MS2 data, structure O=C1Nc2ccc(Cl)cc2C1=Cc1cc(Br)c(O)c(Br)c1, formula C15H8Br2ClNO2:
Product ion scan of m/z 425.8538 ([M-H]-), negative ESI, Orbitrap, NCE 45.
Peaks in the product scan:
78.9184 / 100 <Br->, 345.9258 / 13 <C15H6BrClNO2->, 346.9334 / 12 <C15H7BrClNO2->, 425.8521 / 17 <C15H7Br2ClNO2->
